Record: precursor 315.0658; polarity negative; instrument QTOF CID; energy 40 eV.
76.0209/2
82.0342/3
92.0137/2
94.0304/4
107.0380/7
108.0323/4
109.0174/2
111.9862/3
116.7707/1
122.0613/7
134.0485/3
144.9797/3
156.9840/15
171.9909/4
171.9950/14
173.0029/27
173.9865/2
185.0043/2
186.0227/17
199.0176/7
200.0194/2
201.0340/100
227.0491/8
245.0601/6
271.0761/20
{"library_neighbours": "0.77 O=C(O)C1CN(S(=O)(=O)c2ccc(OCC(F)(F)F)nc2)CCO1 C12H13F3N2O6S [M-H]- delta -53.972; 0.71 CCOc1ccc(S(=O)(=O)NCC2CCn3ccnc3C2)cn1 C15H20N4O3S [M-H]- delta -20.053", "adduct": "[M-H]-", "formula": "C12H16N2O6S", "fragments": "271.0761 C11H15N2O4S-; 201.0340 C7H9N2O3S-; 186.0227 C7H8NO3S-; 173.0029 C5H5N2O3S-; 156.9840 C5H3NO3S-", "smiles": "O=C(O)C1CN(S(=O)(=O)c2ccc(OCC)nc2)CCO1", "name": "4-[(6-ethoxypyridin-3-yl)sulfonyl]morpholine-2-carboxylic acid"}
